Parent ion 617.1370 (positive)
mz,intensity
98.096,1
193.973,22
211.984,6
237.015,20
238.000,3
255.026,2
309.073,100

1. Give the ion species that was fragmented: [2M+H]+
2. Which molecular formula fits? C14H16N2O2S2
3. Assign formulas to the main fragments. 309.073 C14H17N2O2S2+, 237.015 C10H9N2OS2+, 193.973 C8H4NOS2+
4. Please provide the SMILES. CCC1CN(C(=O)c2csc(-c3cccs3)n2)CCO1
5. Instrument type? Bruker timsTOF Pro 2
6. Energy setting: stepped 20/40/60 eV
7. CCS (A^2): 233.0
